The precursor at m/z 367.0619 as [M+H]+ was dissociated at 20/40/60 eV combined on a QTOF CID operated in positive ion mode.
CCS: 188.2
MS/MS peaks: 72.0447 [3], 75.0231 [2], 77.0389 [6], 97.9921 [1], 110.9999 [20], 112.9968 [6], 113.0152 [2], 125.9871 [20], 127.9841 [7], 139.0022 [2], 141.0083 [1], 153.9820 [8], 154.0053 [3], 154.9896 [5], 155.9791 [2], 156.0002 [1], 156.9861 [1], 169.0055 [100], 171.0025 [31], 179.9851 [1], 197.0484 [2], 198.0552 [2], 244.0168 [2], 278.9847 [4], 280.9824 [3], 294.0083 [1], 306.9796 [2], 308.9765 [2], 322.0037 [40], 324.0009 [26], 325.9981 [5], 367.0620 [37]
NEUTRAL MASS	366.0538
DIAGNOSTIC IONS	77.0389 = phenyl
FORMULA	C17H16Cl2N2O3
RDBE	10
SMILES	COc1ccc(Cl)cc1C(=O)Nc1ccc(Cl)c(C(=O)N(C)C)c1
